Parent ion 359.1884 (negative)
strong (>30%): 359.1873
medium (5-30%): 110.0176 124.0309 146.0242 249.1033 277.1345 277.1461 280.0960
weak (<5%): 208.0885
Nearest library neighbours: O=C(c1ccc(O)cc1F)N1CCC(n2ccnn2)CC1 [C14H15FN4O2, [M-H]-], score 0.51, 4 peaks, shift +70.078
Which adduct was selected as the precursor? [M-H]-
Which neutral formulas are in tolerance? C19H25FN4O2 (-1.3 ppm), C22H24N4O (+1.8 ppm), C10H28N6O8 (-3.3 ppm); 50 CHNOPSFCl formulas within 10 ppm
Proposed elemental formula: C19H25FN4O2
Molecule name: 2-fluoro-4-hydroxy-N-methyl-N-{[(2R,3S)-1-methyl-2-(1-methyl-1H-pyrazol-5-yl)piperidin-3-yl]methyl}benzamide
Structure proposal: C1CC(CN(C)C(=O)c2ccc(O)cc2F)C(c2ccnn2C)N(C)C1
Which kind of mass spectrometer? Bruker timsTOF Pro 2
CE: 40 eV
CCS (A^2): 195.6
